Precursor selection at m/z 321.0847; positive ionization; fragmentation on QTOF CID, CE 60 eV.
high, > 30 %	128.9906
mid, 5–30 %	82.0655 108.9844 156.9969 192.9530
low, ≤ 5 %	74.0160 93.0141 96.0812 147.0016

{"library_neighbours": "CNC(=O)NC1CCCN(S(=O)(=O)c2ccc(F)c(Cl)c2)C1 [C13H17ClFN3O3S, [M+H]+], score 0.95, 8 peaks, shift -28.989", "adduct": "[M+H]+", "neutral_mass": "320.0762", "formula": "C13H18ClFN2O2S", "fragments": "192.9530 C6H3ClFO2S+, 128.9906 C6H3ClF+, 108.9844 C6H2Cl+, 96.0812 C6H10N+, 82.0655 C5H8N+", "groups": "secondary amine, sulfonamide, benzene ring, piperidine, aryl fluoride, aryl chloride", "smiles": "N(C)CC1CCCN(S(=O)(=O)c2ccc(F)c(Cl)c2)C1", "name": "{[1-(3-chloro-4-fluorobenzenesulfonyl)piperidin-3-yl]methyl}(methyl)amine"}
